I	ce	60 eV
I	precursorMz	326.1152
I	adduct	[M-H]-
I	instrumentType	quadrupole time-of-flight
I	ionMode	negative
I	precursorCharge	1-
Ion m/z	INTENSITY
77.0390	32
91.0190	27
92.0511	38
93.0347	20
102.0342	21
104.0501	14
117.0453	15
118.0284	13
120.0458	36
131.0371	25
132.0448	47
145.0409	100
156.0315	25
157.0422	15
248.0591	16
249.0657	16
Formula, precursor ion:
C17H16N3O4-
Identify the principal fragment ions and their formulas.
145.0409 C8H5N2O-, 132.0448 C8H6NO-, 120.0458 C7H6NO-, 102.0342 C7H4N-, 93.0347 C6H5O-, 92.0511 C6H6N-, 91.0190 C6H3O-, 77.0390 C6H5-
What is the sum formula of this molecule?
C17H17N3O4
Annotated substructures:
amide; aniline nitrogen; benzene ring
Enter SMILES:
NC(=O)CNc1ccccc1C(=O)NCc1ccc2c(c1)OCO2
